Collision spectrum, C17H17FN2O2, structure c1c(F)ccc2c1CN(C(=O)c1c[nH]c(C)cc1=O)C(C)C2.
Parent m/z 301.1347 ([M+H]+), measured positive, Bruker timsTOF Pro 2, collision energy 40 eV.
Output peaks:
LARGE (>30%): 136.0399 [C7H6NO2+],166.1033 [C10H13FN+] | MEDIUM (5-30%): 80.0495 [C5H6N+],92.0500 [C6H6N+],108.0447 [C6H6NO+],109.0454 [C7H6F+],149.0763 [C10H10F+]
CCS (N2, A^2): 172.1
